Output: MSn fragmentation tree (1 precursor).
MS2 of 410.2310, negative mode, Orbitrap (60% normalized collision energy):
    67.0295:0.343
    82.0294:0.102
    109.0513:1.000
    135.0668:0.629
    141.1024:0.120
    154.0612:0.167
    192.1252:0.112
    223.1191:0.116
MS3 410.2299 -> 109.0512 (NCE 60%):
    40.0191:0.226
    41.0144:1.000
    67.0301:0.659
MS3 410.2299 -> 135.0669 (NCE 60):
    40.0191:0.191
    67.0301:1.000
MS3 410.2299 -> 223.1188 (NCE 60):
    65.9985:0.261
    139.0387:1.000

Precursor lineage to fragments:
C21H28N7O2- -(C17H23N3O2)-> C4H5N4-
C21H28N7O2- -(C15H21N3O2)-> C6H7N4-
1. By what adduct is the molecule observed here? [M-H]-
2. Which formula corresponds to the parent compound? C21H29N7O2
3. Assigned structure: CC(C)NC(=O)CN1CCN(c2ncc(C(=O)NCc3ccccc3)c(N)n2)CC1
4. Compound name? 4-AMINO-N-BENZYL-2-(4-{[(PROPAN-2-YL)CARBAMOYL]METHYL}PIPERAZIN-1-YL)PYRIMIDINE-5-CARBOXAMIDE
